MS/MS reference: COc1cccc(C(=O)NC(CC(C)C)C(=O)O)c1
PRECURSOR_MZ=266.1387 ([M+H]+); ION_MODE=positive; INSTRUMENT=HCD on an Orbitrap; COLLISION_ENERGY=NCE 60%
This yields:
77.038 (19, C6H5+), 92.025 (34, C6H4O+), 95.049 (70, C6H7O+), 107.049 (25, C7H7O+), 125.059 (100, C7H9O2+), 135.044 (71, C8H7O2+)
